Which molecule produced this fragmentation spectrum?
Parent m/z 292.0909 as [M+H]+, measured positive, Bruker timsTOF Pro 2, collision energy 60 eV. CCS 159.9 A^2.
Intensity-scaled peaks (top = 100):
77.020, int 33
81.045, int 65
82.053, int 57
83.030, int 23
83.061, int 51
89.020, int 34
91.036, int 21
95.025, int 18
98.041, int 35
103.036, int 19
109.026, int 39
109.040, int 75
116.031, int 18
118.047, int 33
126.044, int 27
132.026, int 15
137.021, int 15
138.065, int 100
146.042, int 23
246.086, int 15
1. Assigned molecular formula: C11H12F3N3O3
2. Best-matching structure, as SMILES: Cn1cncc1C(=O)N1CCC(C(=O)O)(C(F)(F)F)C1
